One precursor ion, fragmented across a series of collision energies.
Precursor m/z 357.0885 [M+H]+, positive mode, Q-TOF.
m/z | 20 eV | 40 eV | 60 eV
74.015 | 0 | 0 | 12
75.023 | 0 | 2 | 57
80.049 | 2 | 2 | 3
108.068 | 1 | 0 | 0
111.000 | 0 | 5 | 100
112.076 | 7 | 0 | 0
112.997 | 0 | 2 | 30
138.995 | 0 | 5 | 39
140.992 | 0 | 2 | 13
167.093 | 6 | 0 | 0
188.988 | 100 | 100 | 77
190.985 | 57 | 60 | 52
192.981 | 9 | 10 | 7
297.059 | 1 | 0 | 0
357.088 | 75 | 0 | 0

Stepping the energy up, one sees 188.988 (C8H7Cl2O+) lose its lead to 111.000 (C6H4Cl+).
fragments: 188.988 C8H7Cl2O+; 138.995 C7H4ClO+; 111.000 C6H4Cl+
formula: C15H18Cl2N4O2
smiles: c1[nH]nnc1C1CN(Cc2cc(Cl)c(OC)cc2Cl)CC1OC
